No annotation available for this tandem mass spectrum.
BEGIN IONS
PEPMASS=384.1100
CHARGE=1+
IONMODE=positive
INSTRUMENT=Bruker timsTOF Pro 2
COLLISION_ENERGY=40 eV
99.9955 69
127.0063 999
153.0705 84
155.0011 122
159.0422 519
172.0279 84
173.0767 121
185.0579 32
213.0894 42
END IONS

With [M+H]+ as the ion type, we get M = 384.1100 - 1.0073 = 383.1027.
formula_candidates=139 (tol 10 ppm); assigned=C18H17ClF3N3O; error=+3.9 ppm; rdbe=10
What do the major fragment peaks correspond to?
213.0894 C12H12F3+, loss of C6H6ClN3O
185.0579 C10H8F3+, loss of C8H10ClN3O
172.0279 C6H7ClN3O+, loss of C12H11F3
159.0422 C8H6F3+, loss of C10H12ClN3O
155.0011 C6H4ClN2O+, loss of C12H14F3N
127.0063 C5H4ClN2+, loss of C13H14F3NO
Solution: 5-chloro-2-methyl-N-{2-[2-(trifluoromethyl)phenyl]cyclopentyl}pyrimidine-4-carboxamide (C18H17ClF3N3O), SMILES C1(NC(=O)c2nc(C)ncc2Cl)CCCC1c1ccccc1C(F)(F)F.
